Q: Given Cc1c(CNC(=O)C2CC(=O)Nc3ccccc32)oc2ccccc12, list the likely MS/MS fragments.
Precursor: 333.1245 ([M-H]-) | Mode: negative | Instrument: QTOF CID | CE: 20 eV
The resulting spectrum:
  128.051: 5 "C9H6N-"
  144.045: 6 "C9H6NO-"
  146.061: 90 "C9H8NO-"
  172.041: 8 "C10H6NO2-"
  213.066: 4 "C12H9N2O2-"
  290.120: 3 "C19H16NO2-"
  333.125: 100 "C20H17N2O3-"
